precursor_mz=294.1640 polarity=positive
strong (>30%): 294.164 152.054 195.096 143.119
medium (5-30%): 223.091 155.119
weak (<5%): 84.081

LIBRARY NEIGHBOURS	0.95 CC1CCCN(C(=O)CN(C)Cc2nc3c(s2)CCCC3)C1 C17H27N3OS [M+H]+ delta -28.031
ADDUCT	[M+H]+
CANDIDATE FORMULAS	C15H23N3OS (+1.8 ppm), C12H21F6N (-3.7 ppm), C13H25FNO3P (+3.8 ppm), C11H23N3O6 (-6.7 ppm), C8H20FN9S (+7.1 ppm); 18 CHNOPSFCl formulas within 10 ppm
FORMULA	C15H23N3OS
NEUTRAL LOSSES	C4H9N (pyrrolidine) to 223.091
SMILES	CN(CC(=O)N1CCCC1)Cc1nc2c(s1)CCCC2
INSTRUMENT	Bruker timsTOF Pro 2
COLLISION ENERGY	20 eV
CCS	170.5
